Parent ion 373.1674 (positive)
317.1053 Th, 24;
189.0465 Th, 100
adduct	[M+H]+
formula	C19H21FN4O3
fragments	317.1053 C15H14FN4O3+; 189.0465 C10H6FN2O+
groups	amide, benzene ring, pyrazole, aryl fluoride
smiles	CC(C)(C)OCc1cc(CNC(=O)c2c[nH]nc2-c2ccc(F)cc2)no1
instrument	Bruker timsTOF Pro 2
collision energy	20 eV
ccs	271.3
